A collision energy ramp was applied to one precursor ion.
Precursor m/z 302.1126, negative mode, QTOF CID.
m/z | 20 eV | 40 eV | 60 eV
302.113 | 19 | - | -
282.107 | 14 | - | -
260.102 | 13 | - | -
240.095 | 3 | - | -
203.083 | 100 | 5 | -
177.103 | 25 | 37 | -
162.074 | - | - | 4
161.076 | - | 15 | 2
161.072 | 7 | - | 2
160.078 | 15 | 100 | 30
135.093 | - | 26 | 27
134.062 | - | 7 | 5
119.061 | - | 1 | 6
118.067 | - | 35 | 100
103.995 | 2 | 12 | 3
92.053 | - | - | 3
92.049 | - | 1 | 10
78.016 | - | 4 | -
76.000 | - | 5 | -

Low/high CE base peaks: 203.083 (C11H11N2O2-) / 118.067 (C8H8N-).
1. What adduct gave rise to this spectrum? [M-H]-
2. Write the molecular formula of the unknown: C13H16F3N3O2
3. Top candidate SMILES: CC(=O)Nc1cccc(C(C)NC(=O)NCC(F)(F)F)c1
